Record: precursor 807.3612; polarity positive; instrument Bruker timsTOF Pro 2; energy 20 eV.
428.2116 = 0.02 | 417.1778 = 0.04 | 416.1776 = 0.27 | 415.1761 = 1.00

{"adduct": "[2M+Na]+", "formula": "C22H24N4O3"}
